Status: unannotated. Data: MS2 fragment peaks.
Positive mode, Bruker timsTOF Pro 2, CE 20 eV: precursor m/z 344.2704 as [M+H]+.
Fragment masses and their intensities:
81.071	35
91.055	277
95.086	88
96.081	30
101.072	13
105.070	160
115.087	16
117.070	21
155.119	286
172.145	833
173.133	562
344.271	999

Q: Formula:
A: C21H33N3O
Q: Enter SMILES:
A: CNC(=O)CN1CCC(NC(c2ccccc2)C2CCCCC2)CC1
